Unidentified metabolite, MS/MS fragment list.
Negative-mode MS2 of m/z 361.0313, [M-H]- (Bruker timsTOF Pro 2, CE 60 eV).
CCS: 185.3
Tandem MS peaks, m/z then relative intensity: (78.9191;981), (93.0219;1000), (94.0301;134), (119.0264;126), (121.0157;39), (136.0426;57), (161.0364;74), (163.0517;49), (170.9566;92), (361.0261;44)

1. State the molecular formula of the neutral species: C15H15BrN4O2
2. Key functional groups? amide, pyridine, piperazine, aryl bromide
3. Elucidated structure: c1(Br)ccc(N2CCN(C(=O)c3ccc(O)nc3)CC2)nc1
